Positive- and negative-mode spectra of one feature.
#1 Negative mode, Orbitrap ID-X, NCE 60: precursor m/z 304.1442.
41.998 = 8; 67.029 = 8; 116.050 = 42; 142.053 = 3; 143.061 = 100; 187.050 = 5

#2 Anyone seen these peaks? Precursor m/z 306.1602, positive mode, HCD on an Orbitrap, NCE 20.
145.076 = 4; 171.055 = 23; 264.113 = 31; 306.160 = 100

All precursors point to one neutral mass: 305.1515 from 304.1442 as [M-H]-, 305.1529 from 306.1602 as [M+H]+.
Chemical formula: C19H19N3O
What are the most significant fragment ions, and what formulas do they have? from the [M+H]+ precursor, 264.113 C16H14N3O+; 171.055 C10H7N2O+; 145.076 C9H9N2+
Connectivity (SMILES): CC(C)c1cccc(NC(=O)c2ccc(-n3cccn3)cc2)c1
